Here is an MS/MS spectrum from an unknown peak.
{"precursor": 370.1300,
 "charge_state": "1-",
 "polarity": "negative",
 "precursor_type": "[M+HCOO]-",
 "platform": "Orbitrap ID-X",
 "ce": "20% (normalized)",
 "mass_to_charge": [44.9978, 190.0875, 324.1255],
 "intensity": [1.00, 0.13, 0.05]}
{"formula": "C19H19NO4", "smiles": "Cc1cccc(CC(=O)NCC(O)c2ccc(-c3ccco3)o2)c1"}
